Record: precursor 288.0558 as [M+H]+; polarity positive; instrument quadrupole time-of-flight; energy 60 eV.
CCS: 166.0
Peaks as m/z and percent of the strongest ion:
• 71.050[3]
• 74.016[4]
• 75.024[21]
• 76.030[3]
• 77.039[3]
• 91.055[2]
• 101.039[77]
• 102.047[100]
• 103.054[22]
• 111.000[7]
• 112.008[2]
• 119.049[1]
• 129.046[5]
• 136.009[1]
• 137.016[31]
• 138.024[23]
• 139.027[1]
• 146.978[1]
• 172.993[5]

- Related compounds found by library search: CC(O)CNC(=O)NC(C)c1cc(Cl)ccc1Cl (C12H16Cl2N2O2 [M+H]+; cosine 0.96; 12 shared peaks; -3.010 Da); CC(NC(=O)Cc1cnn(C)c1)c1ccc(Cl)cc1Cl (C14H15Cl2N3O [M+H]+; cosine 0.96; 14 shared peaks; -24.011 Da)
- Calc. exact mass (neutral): 287.0480
- Formula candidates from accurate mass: C13H15Cl2NO2 (+1.9 ppm), C10H16Cl2FNO3 (-2.1 ppm), C7H15FN3O4PS (-6.9 ppm), C6H12Cl2FN7O (+7.3 ppm); 43 CHNOPSFCl formulas within 10 ppm
- Molecular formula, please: C13H15Cl2NO2
- Which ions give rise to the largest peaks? 137.016 C8H6Cl+; 102.047 C8H6+; 101.039 C8H5+
- Structure, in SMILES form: CC(NC(=O)C1CCCO1)c1ccc(Cl)c(Cl)c1
